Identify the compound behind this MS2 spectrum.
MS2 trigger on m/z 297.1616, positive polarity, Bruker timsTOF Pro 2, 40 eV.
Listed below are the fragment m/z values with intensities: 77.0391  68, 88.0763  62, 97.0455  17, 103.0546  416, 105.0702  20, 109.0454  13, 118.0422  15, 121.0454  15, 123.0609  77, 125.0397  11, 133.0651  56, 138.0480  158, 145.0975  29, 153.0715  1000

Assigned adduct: [M+H]+. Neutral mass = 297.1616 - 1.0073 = 296.1543 Da.
Formula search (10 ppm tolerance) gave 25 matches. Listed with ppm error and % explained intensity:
C15H21FN2O3 +2.4 ppm, 100%
C11H20N8S +3.9 ppm, 84%
C18H20N2O2 +6.2 ppm, 94%
C23H20 -7.4 ppm, 85%
C8H18F2N8O2 +7.6 ppm, 70%
The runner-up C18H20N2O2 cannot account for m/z 123.0609, which C15H21FN2O3 explains as C8H8F+.
With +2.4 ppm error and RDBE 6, C15H21FN2O3 fits the fragments better than the alternatives.
Assigned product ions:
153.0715 C9H10FO+, loss of C6H12N2O2
138.0480 C8H7FO+, loss of C7H15N2O2
133.0651 C9H9O+, loss of C6H13FN2O2
123.0609 C8H8F+, loss of C7H14N2O3
103.0546 C8H7+, loss of C7H15FN2O3
88.0763 C4H10NO+, loss of C11H12FNO2
77.0391 C6H5+, loss of C9H17FN2O3; phenyl
Here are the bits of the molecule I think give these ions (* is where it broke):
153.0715 *C(C)c1c(F)cccc1OC
133.0651 *c1cccc(OC)c1C(*)C
123.0609 *c1cccc(F)c1C(*)C
88.0763 *N1CCOCC1
Output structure COc1cccc(F)c1C(C)NCC(=O)N1CCOCC1, formula C15H21FN2O3.
